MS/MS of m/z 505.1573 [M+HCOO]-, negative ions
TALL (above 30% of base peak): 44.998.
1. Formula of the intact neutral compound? C19H26F2N4O5S
2. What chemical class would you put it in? Diazinanes / Piperazines
3. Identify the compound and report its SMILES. c1(F)c(N2CCN(C(=O)OCC)CC2)nc(F)c2c1S(=O)(=O)CCN2CC1CCCO1
4. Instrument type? Orbitrap ID-X
5. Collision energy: NCE 20
